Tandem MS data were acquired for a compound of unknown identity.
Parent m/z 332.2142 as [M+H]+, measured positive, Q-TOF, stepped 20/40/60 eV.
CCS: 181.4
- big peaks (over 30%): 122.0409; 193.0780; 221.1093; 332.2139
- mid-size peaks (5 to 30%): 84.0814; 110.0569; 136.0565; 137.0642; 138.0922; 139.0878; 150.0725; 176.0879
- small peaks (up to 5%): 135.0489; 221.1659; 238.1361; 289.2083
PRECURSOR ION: C19H27FN3O+
FORMULA: C19H26FN3O
RDBE: 8
SMILES: O=C(NCC1(C2CC2)CC1)N1CCC(Nc2ccccc2F)CC1
